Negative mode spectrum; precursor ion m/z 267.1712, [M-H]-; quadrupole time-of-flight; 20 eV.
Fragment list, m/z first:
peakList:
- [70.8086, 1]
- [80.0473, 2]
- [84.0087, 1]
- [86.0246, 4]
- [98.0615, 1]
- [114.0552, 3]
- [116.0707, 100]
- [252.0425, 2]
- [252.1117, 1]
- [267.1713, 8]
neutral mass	268.1787
precursor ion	C14H23N2O3-
fragments	116.0707 C5H10NO2-, 86.0246 C3H4NO2-
formula	C14H24N2O3
rdbe	4
groups	alcohol; urea; pyrrolidine
smiles	C1CC(C(NC(=O)N2CC(O)CC2CO)C2CC2)C1
